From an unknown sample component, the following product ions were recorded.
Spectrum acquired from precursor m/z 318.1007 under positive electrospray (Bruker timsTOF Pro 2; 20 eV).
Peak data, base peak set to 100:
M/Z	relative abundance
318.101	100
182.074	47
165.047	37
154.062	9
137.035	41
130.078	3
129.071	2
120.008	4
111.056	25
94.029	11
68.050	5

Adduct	[M+H]+
Neutral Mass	317.0931
Fragments	182.074 C10H13ClN+; 165.047 C10H10Cl+; 137.035 C6H5N2O2+; 111.056 C5H7N2O+; 94.029 C5H4NO+
Formula	C16H16ClN3O2
Rdbe	10
Groups	amide, benzene ring, aryl chloride
Smiles	NC(=O)c1c[nH]c(C(=O)NCC2(c3cccc(Cl)c3)CC2)c1
Name	N2-{[1-(3-chlorophenyl)cyclopropyl]methyl}-1H-pyrrole-2,4-dicarboxamide
